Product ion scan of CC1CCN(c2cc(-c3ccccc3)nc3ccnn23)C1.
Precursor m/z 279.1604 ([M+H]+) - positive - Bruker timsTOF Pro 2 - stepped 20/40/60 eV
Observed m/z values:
[77.0387,29] [101.0388,31] [104.0501,41] [128.0499,231] [196.0870,32] [211.0983,52] [223.0983,268] [279.1611,1000]
